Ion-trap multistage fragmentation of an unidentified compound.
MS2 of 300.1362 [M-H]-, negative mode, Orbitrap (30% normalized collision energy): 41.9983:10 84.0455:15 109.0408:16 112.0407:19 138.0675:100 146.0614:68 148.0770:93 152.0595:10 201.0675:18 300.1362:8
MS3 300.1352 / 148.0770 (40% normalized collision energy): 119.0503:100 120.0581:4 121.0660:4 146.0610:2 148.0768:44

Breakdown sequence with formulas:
C16H18N3O3-, minus C7H8N2O2 gives C9H10NO-
What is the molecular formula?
C16H19N3O3
Tentative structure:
Cc1noc(CC)c1NC(=O)N1CCc2ccc(O)cc2C1
